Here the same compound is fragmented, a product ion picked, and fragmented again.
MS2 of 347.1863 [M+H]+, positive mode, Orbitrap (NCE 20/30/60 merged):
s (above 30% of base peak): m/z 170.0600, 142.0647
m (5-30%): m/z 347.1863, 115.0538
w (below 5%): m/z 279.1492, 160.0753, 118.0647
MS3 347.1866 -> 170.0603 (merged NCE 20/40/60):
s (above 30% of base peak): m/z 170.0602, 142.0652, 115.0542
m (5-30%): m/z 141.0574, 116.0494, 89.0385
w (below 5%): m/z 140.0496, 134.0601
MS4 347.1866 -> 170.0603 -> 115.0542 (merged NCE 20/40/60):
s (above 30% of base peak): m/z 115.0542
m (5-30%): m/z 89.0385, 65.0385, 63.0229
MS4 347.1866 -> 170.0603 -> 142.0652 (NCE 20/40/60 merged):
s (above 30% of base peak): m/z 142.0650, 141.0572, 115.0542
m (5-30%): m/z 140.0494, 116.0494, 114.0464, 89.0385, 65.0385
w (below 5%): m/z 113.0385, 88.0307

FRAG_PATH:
C21H23N4O+ -(C10H15N3)-> C11H8NO+ -(C2HNO)-> C9H7+
C21H23N4O+ -(C10H15N3)-> C11H8NO+ -(CO)-> C10H8N+
formula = C21H22N4O
smiles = C1C2CCC(CC1n1cccn1)N2C(=O)c1ccc(-n2cccc2)cc1
